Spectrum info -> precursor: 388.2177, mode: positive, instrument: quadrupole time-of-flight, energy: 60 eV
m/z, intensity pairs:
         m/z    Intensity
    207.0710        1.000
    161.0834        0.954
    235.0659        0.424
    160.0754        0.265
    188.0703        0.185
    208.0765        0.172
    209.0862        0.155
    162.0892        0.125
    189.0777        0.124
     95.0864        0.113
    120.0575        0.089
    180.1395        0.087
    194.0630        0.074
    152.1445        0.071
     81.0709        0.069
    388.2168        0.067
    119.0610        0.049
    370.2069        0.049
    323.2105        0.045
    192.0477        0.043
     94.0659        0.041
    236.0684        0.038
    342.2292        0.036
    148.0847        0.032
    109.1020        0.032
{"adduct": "[M+H]+", "formula": "C20H29N5OS", "smiles": "S(C)c1nc2nc(C)c(CC(=O)N3CCC4(CCCCCC4)C3)c(C)n2n1"}
